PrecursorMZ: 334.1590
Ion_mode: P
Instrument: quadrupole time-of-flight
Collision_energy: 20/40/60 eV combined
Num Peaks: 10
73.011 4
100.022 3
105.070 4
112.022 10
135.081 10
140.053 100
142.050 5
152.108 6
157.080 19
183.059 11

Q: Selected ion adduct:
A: [M+H]+
Q: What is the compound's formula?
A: C17H23N3O2S
Q: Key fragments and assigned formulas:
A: 183.059 C8H11N2OS+; 157.080 C7H13N2S+; 152.108 C9H14NO+; 140.053 C7H10NS+; 135.081 C9H11O+; 112.022 C5H6NS+; 105.070 C8H9+; 100.022 C4H6NS+
Q: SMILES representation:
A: CCC(NC(=O)NCCc1ccccc1OC)c1nc(C)cs1
